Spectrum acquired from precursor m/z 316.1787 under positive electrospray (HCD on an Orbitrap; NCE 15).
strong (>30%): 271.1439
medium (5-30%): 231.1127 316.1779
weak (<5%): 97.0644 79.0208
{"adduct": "[M]+", "candidate_formulas": "C11H24N8OS (-0.4 ppm), C10H26ClFN6O2 (+0.8 ppm), C18H24N2O3 (+1.8 ppm), C8H22F2N8O3 (+3.0 ppm), C13H25ClN6O (+4.5 ppm); 14 CHNOPSFCl formulas within 5 ppm", "formula": "C18H24N2O3", "name": "2-cyclopropyl-N-[2-methoxy-1-(oxan-4-yl)ethyl]-1,3-benzoxazol-6-amine", "smiles": "COCC(Nc1ccc2nc(C3CC3)oc2c1)C1CCOCC1"}
